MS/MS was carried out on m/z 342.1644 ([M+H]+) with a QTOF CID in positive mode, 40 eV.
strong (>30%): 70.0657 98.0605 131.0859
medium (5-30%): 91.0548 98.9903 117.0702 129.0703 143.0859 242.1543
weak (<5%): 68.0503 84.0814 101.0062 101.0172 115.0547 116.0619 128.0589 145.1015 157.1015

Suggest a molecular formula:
C19H23N3OS
What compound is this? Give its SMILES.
Cc1nnsc1C(=O)N1CCCC1CC1CCCc2ccccc21
Which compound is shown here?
4-methyl-5-{2-[(1,2,3,4-tetrahydronaphthalen-1-yl)methyl]pyrrolidine-1-carbonyl}-1,2,3-thiadiazole
